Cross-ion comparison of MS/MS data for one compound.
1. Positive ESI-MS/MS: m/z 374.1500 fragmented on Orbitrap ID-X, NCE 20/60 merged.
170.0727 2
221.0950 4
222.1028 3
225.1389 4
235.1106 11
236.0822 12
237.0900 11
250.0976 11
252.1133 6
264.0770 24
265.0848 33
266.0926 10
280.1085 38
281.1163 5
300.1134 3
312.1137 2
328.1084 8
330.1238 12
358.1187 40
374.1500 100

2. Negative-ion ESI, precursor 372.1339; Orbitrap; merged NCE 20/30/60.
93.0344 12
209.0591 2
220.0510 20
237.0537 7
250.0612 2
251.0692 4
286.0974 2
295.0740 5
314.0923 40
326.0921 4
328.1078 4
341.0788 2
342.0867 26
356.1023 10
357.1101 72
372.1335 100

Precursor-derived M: 373.1427 from 374.1500 as [M+H]+; 373.1412 from 372.1339 as [M-H]-.
formula: C22H19N3O3
fragments: from the [M+H]+ precursor, 358.1187 C21H16N3O3+; 330.1238 C20H16N3O2+; 280.1085 C16H14N3O2+; 264.0770 C15H10N3O2+; 236.0822 C14H10N3O+
smiles: COc1cc2ncnc(Nc3ccc(Oc4ccccc4)cc3)c2cc1OC
